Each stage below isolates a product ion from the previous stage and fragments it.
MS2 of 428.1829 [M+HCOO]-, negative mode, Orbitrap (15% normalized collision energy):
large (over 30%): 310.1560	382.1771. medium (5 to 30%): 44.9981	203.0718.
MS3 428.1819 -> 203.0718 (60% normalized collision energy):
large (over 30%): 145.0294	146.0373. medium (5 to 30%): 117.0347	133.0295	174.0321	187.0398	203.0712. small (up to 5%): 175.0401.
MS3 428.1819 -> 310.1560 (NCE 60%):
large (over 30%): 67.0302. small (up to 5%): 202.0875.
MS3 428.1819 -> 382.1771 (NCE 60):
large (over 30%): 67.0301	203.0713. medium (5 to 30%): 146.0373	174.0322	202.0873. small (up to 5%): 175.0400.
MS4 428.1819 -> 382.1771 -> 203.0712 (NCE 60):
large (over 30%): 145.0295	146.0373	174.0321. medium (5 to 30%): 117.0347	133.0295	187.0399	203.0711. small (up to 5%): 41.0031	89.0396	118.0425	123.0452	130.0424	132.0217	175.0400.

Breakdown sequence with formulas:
C22H26N3O6- -(C10H15N3O3)-> C12H11O3-
C22H26N3O6- -(C4H6O4)-> C18H20N3O2-
C22H26N3O6- -(CH2O2)-> C21H24N3O4- -(C9H13N3O)-> C12H11O3-
{"formula": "C21H25N3O4", "smiles": "CCCc1cc(=O)oc2cc(OC(C)C(=O)NCCCn3ccnc3)ccc12"}
